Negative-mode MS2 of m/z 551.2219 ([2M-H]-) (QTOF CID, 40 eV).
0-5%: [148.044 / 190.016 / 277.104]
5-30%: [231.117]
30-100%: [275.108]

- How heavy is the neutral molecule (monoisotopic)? 276.1144
- formula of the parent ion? C22H39N4O8S2-
- Peak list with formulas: 231.117 C10H19N2O2S-
- Assigned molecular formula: C11H20N2O4S
- In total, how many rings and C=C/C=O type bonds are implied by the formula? 3
- In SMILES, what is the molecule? C1CCCCN1S(=O)(=O)N1CCC(C(=O)O)CC1
